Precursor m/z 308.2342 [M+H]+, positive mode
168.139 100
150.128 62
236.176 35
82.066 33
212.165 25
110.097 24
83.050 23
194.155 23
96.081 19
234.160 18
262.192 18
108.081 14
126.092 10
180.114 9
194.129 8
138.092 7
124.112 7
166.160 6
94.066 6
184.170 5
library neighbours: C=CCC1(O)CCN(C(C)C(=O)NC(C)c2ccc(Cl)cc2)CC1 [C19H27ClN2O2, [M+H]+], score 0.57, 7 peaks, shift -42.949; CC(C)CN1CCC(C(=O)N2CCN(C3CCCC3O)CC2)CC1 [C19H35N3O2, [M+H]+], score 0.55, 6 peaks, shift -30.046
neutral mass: 307.2260
formula: C17H29N3O2
fragments: 236.176 C13H22N3O+, 234.160 C13H20N3O+, 168.139 C10H18NO+, 150.128 C10H16N+, 110.097 C7H12N+, 96.081 C6H10N+, 83.050 C5H7O+, 82.066 C5H8N+
smiles: CC(C)C(O)CN1CCC(Cc2nc(C3CCC3)no2)CC1
instrument: Bruker timsTOF Pro 2
collision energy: 40 eV
ccs: 185.1
